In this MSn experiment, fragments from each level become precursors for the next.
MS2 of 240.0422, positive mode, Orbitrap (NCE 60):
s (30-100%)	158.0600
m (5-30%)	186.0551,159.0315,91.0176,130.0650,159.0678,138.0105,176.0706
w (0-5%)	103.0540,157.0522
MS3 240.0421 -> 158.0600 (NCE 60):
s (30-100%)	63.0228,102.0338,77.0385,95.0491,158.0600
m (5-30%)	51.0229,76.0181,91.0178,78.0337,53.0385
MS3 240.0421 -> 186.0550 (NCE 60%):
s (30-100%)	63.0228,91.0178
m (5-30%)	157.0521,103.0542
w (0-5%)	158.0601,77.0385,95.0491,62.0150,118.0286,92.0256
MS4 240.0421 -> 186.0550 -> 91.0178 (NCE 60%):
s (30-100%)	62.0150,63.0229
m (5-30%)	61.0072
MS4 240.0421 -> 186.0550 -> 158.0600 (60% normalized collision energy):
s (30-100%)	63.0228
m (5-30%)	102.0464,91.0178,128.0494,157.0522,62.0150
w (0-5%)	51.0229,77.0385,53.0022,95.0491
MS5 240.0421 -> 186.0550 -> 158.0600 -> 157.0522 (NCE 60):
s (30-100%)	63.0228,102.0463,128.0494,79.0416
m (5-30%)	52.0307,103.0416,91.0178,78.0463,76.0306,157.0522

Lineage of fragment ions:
C11H11ClNO3+ -(CH3ClO2)-> C10H8NO+
C11H11ClNO3+ -(ClH3O)-> C11H8NO2+ -(C5H5NO)-> C6H3O+
C11H11ClNO3+ -(ClH3O)-> C11H8NO2+ -(CO)-> C10H8NO+ -(H)-> C10H7NO+
What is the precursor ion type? [M+H]+
From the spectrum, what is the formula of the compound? C11H10ClNO3
Write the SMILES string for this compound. O=C(O)c1ccc(Cl)c(N2CCCC2=O)c1
